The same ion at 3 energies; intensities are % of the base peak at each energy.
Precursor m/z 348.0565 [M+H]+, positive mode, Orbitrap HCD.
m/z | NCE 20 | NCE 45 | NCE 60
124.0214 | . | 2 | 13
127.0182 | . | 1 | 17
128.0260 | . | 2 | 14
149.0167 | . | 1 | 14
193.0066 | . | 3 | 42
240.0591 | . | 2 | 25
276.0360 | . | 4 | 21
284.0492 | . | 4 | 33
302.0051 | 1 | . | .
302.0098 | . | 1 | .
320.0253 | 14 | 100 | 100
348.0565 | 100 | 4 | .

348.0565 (C16H15ClN3O2S+) rules the low-energy spectrum, and 320.0253 (C14H11ClN3O2S+) rules the high-energy one.
Q: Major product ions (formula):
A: 320.0253 C14H11ClN3O2S+; 284.0492 C14H10N3O2S+; 276.0360 C13H11ClN3S+; 240.0591 C13H10N3S+; 193.0066 C8H5N2O2S+; 149.0167 C7H5N2S+; 128.0260 C6H7ClN+
Q: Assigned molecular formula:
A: C16H14ClN3O2S
Q: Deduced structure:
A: CCOC(=O)c1sc2ncnc(Nc3ccc(Cl)cc3)c2c1C
Q: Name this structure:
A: ethyl 4-(4-chloroanilino)-5-methylthieno[2,3-d]pyrimidine-6-carboxylate
